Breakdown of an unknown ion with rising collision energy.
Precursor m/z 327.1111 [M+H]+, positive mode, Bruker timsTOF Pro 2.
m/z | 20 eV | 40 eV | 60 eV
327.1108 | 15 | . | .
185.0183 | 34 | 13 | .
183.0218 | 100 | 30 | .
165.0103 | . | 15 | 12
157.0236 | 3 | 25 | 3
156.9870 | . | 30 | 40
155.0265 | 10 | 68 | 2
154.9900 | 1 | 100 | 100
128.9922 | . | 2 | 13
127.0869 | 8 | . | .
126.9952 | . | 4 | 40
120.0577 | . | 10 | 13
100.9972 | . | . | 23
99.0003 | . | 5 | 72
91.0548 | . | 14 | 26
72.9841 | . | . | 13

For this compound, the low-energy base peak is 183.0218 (C9H8ClO2+) and the high-energy base peak is 154.9900 (C7H4ClO2+).
1. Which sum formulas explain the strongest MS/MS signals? 183.0218 C9H8ClO2+, 165.0103 C9H6ClO+, 155.0265 C8H8ClO+, 154.9900 C7H4ClO2+, 126.9952 C6H4ClO+, 99.0003 C5H4Cl+, 91.0548 C7H7+
2. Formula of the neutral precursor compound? C15H19ClN2O4
3. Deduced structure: CCOc1cc(Cl)ccc1C(=O)N1CCCC(O)(C(N)=O)C1
4. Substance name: 1-(4-chloro-2-ethoxybenzoyl)-3-hydroxypiperidine-3-carboxamide
